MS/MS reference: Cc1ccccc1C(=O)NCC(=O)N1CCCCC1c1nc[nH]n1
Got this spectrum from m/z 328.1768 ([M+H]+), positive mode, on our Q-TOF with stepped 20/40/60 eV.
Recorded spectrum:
mz,intensity
70.040,4
84.081,30
91.055,33
119.050,51
153.114,100
176.071,5
193.110,2
328.178,2
